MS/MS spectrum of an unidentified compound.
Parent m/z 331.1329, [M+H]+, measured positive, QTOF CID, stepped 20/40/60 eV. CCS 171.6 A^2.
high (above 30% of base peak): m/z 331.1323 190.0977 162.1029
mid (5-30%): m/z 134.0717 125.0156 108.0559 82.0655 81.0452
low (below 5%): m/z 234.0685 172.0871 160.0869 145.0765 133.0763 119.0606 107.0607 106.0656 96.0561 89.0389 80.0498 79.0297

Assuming [M+H]+, subtracting the adduct gives 331.1329 - 1.0073 = 330.1256 Da for the neutral.
63 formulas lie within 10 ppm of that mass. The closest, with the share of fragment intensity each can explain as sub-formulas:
C12H16F2N6O3 +1.3 ppm, 100%
C15H18N6OS -2.0 ppm, 100%
C14H22N2O5S +2.1 ppm, 100%
C17H19ClN4O +2.7 ppm, 100%
C17H19ClN4O or C12H16F2N6O3? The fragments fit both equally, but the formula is C17H19ClN4O (+2.7 ppm, RDBE 10).
Key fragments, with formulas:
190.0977 C10H12N3O+, loss of C7H8ClN
162.1029 C9H12N3+, loss of C8H8ClNO
125.0156 C7H6Cl+, loss of C10H14N4O; chlorobenzyl
108.0559 C5H6N3+, loss of C12H14ClNO
82.0655 C5H8N+, loss of C12H12ClN3O
Fragment-to-structure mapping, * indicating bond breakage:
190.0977 *C(=O)C1CCN(c2cnccn2)CC1
162.1029 *C1CCN(c2cnccn2)CC1
125.0156 *Cc1ccccc1Cl
82.0655 *C1CCN(*)CC1
Spectrum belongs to N-[(2-chlorophenyl)methyl]-1-(pyrazin-2-yl)piperidine-4-carboxamide (C17H19ClN4O); structure given as O=C(NCc1ccccc1Cl)C1CCN(c2cnccn2)CC1.
